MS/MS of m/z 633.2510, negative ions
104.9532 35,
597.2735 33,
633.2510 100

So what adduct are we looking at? [M+Cl]-. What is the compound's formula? C31H42N4O6S. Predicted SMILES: C1CCC(C(NC(=O)C(C)N(C)C(=O)OC(C)(C)C)C(=O)N2CCCC2c2nc(C(=O)c3cccc(O)c3)cs2)CC1. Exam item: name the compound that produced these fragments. cIAP1 ligand 1. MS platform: Orbitrap ID-X. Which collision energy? stepped or merged NCE 15/20/60.
